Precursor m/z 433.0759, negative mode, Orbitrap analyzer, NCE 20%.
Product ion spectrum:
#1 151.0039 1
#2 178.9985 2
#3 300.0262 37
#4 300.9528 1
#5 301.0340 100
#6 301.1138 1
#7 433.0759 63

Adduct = [M-H]-
Neutral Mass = 434.0849
Precursor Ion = C20H17O11-
Fragments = 301.0340 C15H9O7-, 300.0262 C15H8O7-
Neutral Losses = C5H8O4 (an anhydropentose) to 301.0340
Formula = C20H18O11
Rdbe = 12
Class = Flavonoids / Flavonoid glycosides
Np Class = Shikimates and Phenylpropanoids; Flavonoids; Flavonols
Groups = phenol, alcohol, benzene ring
Name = Avicularin
Smiles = c1(OC2OC(CO)C(O)C2O)c(-c2ccc(O)c(O)c2)oc2cc(O)cc(O)c2c1=O
Reported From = Psidium guajava, Polygonum aviculare, Malus pumila and 61 more
